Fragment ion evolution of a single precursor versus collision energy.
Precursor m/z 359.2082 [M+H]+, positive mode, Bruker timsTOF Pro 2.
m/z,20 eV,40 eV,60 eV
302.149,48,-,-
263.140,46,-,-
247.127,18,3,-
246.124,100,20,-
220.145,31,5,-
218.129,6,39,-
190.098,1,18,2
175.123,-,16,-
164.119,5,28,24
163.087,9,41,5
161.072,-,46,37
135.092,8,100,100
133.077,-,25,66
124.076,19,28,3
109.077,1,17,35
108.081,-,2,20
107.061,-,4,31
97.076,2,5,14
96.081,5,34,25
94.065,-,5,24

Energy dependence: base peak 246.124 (C13H16N3O2+) at low CE -> 135.092 (C8H11N2+) at high CE.
1. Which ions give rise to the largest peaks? 302.149 C16H20N3O3+, 263.140 C14H19N2O3+, 246.124 C13H16N3O2+, 220.145 C12H18N3O+, 218.129 C12H16N3O+, 190.098 C10H12N3O+, 175.123 C11H15N2+, 164.119 C9H14N3+
2. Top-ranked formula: C19H26N4O3
3. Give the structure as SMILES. Cc1c(C2C(C(=O)NCC3=CCCOC3)CC(=O)N2C2CC2)cnn1C
